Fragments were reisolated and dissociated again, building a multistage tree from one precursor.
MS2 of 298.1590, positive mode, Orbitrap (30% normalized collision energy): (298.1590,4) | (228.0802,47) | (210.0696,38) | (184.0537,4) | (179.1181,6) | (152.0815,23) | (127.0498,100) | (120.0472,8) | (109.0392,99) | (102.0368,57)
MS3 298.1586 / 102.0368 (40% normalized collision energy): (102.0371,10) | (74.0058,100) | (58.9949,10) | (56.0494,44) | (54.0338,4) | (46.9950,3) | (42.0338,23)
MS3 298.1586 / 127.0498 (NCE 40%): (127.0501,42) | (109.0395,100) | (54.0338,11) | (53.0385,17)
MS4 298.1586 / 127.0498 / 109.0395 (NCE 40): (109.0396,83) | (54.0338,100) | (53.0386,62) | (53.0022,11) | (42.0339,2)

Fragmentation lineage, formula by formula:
C14H24N3O2S+, minus C10H16N2O2 gives C4H8NS+
adduct	[M+H]+
formula	C14H23N3O2S
smiles	n1c(C)cc(C(=O)N2CC[S+]([O-])CC2)n1C(CC)CC
